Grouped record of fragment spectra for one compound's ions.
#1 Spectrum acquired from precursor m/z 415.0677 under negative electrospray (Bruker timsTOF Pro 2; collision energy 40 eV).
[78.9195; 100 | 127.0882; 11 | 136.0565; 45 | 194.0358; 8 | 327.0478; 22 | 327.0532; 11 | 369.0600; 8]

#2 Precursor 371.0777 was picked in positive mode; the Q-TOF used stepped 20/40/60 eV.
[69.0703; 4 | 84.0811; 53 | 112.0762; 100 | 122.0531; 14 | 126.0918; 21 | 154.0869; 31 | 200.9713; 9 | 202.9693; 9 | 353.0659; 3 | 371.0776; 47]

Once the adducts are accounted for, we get 370.0695 from 415.0677 as [M+HCOO]-; 370.0704 from 371.0777 as [M+H]+.
Which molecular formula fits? C16H20BrFN2O2. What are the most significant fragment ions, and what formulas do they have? from the [M+HCOO]- precursor, 369.0600 C16H19BrFN2O2-; 327.0532 C14H17BrFN2O-; 136.0565 C8H7FN-; 127.0882 C6H11N2O-; 78.9195 Br-. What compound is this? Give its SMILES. N(CCc1ccc(F)c(Br)c1)C(=O)C1CCCN(C(C)=O)C1.
